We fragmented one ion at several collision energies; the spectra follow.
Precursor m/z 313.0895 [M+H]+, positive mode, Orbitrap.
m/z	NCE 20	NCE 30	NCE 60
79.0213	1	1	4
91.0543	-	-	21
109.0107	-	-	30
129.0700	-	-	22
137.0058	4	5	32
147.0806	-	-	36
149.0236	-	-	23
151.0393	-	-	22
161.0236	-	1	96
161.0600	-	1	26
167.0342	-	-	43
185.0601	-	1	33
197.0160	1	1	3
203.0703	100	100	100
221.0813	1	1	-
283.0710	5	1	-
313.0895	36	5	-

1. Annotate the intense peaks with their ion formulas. 203.0703 C12H11O3+, 185.0601 C12H9O2+, 161.0600 C10H9O2+, 161.0236 C9H5O3+, 147.0806 C10H11O+, 137.0058 C7H5OS+, 129.0700 C10H9+, 109.0107 C6H5S+
2. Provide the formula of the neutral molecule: C18H16O3S
3. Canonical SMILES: CC1(C)C=Cc2c(ccc(C(=O)C=Cc3cccs3)c2O)O1
4. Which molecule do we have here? SYP-5
